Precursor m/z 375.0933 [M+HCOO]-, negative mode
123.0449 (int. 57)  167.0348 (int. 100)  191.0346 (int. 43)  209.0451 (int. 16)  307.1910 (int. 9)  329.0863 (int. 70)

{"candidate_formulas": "C14H18O9 (0.0 ppm), C18H19ClN2S (-2.0 ppm), C7H15F5N4O5 (-3.5 ppm); 37 CHNOPSFCl formulas within 5 ppm", "formula": "C14H18O9", "fragments": "329.0863 C14H17O9-, 209.0451 C10H9O5-, 191.0346 C10H7O4-, 167.0348 C8H7O4-, 123.0449 C7H7O2-", "neutral_losses": "CH2O2 (formic acid from the adduct) to 329.0863", "class": "Organooxygen compounds / Carbohydrates and carbohydrate conjugates", "np_class": "Polyketides; Phloroglucinols", "smiles": "CC(=O)c1c(O)cc(OC2OC(CO)C(O)C(O)C2O)cc1O", "name": "Phloracetophenone 4'-O-glucoside", "reported_from": "Rhododendron ferrugineum, Bursera simaruba", "instrument": "Orbitrap ID-X", "collision_energy": "NCE 20/30/60 merged"}
